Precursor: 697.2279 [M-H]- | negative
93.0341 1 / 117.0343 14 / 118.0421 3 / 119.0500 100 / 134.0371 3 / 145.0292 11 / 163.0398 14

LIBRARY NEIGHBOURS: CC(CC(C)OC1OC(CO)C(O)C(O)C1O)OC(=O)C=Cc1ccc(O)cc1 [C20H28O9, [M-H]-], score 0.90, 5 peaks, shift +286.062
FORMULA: C39H38O12
SMILES: c1(C(O)C(COC(=O)C=Cc2ccc(O)cc2)Oc2c(OC)cc(C=CCOC(=O)C=Cc3ccc(O)cc3)cc2OC)ccc(O)c(OC)c1
NAME: Dadahol A
REPORTED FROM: Artocarpus lacucha, Artocarpus dadah
INSTRUMENT: Orbitrap ID-X
COLLISION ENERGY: NCE 60
